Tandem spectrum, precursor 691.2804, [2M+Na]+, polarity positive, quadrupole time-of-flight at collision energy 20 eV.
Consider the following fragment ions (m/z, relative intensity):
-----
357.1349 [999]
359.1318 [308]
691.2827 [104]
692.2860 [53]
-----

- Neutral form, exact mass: 334.1448
- Which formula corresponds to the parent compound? C18H23ClN2O2
